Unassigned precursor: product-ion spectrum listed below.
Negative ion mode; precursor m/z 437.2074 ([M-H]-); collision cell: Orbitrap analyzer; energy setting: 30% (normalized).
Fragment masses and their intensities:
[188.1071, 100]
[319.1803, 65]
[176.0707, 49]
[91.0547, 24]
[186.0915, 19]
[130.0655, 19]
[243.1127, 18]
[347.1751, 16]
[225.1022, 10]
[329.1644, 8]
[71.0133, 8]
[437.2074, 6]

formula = C25H30N2O5
name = quinapril
smiles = CCOC(=O)C(CCc1ccccc1)NC(C)C(=O)N1Cc2ccccc2CC1C(=O)O
